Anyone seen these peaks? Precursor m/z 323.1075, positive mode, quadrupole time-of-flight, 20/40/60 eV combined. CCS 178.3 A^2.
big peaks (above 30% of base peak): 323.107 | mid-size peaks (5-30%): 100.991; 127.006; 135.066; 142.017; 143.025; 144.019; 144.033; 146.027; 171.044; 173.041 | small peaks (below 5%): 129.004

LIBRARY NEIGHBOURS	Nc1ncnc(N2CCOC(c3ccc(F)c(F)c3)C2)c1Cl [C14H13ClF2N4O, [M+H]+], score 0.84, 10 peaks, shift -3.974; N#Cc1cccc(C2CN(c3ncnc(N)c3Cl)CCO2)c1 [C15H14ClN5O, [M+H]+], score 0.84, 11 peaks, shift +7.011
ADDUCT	[M+H]+
CANDIDATE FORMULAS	C15H16ClFN4O (+1.7 ppm), C9H17F3N2O7 (+4.5 ppm), C17H16F2O4 (-4.5 ppm), C16H19FN2S2 (+8.9 ppm); 68 CHNOPSFCl formulas within 10 ppm
FORMULA	C15H16ClFN4O
FRAGMENTS	135.066 C6H7N4+
SMILES	c1c(C2CN(c3ncnc(N)c3Cl)CCO2)ccc(F)c1C
NAME	5-chloro-6-[2-(4-fluoro-3-methylphenyl)morpholin-4-yl]pyrimidin-4-amine
